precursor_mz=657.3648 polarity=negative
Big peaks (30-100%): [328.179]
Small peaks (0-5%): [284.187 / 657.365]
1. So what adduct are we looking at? [2M-H]-
2. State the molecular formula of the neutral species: C17H23N5O2
3. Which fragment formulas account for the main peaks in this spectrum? 328.179 C17H22N5O2-
4. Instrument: Bruker timsTOF Pro 2
5. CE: 20 eV
6. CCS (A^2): 253.2
